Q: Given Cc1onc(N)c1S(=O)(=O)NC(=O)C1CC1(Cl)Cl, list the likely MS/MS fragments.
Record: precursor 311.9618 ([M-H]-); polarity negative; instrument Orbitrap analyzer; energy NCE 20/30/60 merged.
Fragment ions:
**Strong (above 30% of base peak)** 176.0136 275.9849 311.9615
**Medium (5-30%)** 41.9982 61.9701 79.9807 97.0404 161.0026
